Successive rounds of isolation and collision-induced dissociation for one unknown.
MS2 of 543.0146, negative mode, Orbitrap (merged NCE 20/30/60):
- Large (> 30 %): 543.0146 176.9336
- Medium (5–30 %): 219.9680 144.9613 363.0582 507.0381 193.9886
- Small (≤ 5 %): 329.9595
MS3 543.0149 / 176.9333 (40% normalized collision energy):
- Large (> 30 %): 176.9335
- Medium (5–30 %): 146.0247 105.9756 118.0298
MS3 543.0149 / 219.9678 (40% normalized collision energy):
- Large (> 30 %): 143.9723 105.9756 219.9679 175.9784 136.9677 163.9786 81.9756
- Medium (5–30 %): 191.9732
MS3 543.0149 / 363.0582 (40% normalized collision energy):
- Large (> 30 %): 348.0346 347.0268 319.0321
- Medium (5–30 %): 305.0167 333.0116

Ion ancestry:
C23H16Cl2F3N2O4S-, minus C17H13F3N2O4 gives C6H3Cl2S-
C23H16Cl2F3N2O4S-, minus C16H15Cl2NO2 gives C7HF3NO2S-
{"adduct": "[M-H]-", "formula": "C23H17Cl2F3N2O4S", "smiles": "COc1cc2c(cc1OC)CN(C(=O)c1c(Sc3c(Cl)cccc3Cl)cc(C(F)(F)F)[nH]c1=O)C2"}
